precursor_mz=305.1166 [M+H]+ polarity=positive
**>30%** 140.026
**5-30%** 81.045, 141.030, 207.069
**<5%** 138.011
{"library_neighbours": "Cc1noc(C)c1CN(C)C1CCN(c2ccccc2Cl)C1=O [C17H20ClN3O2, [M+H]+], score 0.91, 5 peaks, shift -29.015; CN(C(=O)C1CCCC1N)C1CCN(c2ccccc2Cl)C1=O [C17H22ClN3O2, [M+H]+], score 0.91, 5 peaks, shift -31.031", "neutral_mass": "304.1091", "formula": "C15H17ClN4O", "fragments": "207.069 C11H12ClN2+, 140.026 C7H7ClN+, 81.045 C4H5N2+", "rdbe": "9", "smiles": "n1c[nH]cc1CN(C)C1CCN(c2ccccc2Cl)C1=O", "instrument": "Bruker timsTOF Pro 2", "collision_energy": "40 eV", "ccs": "169.9"}
